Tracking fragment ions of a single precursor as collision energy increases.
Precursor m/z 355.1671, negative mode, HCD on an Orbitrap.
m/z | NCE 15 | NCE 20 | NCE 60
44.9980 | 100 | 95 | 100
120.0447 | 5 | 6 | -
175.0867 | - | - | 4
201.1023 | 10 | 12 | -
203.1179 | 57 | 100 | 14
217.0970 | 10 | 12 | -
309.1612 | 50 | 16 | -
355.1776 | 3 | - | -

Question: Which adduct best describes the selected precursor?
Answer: [M+HCOO]-
Question: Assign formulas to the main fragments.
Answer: 309.1612 C19H21N2O2-, 217.0970 C12H13N2O2-, 203.1179 C12H15N2O-, 201.1023 C12H13N2O-
Question: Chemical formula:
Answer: C19H22N2O2
Question: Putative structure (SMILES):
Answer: c1ccccc1C(O)C(NC(=O)C1CCCN1)c1ccccc1
